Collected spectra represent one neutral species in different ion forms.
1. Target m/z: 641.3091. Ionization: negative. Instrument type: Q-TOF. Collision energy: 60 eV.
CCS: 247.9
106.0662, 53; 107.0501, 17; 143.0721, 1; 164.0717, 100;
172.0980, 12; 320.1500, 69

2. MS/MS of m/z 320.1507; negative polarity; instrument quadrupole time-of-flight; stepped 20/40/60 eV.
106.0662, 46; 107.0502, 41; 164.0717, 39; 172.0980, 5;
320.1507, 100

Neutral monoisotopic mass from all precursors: 321.1582 from 641.3091 as [2M-H]-; 321.1580 from 320.1507 as [M-H]-.
Identify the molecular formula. C17H23NO5. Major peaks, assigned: from the [2M-H]- precursor, 320.1500 C17H22NO5-; 172.0980 C8H14NO3-; 164.0717 C9H10NO2-; 107.0501 C7H7O-; 106.0662 C7H8N-. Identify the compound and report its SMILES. Cc1ccccc1OCC(=O)NCC(C(=O)O)C1CCOCC1.
